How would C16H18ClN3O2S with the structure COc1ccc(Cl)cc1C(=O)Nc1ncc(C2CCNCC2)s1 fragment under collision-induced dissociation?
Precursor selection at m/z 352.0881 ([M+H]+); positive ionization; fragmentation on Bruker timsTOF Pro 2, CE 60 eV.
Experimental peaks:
74.016 2
75.024 4
77.040 6
97.993 8
111.001 57
113.016 6
125.988 83
138.995 2
139.007 4
141.011 2
153.983 26
169.006 100
